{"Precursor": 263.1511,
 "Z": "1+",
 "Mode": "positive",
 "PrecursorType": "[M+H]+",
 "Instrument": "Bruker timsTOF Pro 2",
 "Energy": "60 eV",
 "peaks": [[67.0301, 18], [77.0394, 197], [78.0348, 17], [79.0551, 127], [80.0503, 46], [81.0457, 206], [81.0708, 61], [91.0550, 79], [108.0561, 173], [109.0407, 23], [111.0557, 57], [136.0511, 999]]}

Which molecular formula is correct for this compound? C13H18N4O2
Functional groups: urea
Can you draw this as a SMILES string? Cc1nnccc1NC(=O)N1CC2(CCCOC2)C1
